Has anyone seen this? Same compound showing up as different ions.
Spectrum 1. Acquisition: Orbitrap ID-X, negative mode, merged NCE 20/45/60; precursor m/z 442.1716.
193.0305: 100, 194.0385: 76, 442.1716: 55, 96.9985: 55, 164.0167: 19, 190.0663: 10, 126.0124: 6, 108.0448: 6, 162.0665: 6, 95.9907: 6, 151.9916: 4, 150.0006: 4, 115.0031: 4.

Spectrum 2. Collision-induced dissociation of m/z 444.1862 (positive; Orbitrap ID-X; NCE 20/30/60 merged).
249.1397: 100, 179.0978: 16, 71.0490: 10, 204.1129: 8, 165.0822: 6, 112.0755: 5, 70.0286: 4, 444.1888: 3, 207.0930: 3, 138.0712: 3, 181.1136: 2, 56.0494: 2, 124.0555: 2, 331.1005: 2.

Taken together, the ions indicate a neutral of 443.1789 from 442.1716 as [M-H]-; 443.1789 from 444.1862 as [M+H]+.
formula	C22H26FN5O2S
fragments	from the [M+H]+ precursor, 249.1397 C14H18FN2O+, 179.0978 C10H12FN2+, 165.0822 C9H10FN2+, 112.0755 C6H10NO+, 71.0490 C4H7O+
smiles	O=C(Nc1ccc(SCCCC(=O)N2CCN(c3ccccc3F)CC2)nn1)C1CC1
